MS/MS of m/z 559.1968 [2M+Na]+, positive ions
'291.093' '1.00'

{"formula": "C10H15F3N2O3", "instrument": "Bruker timsTOF Pro 2", "collision_energy": "20 eV", "ccs": "211.6"}
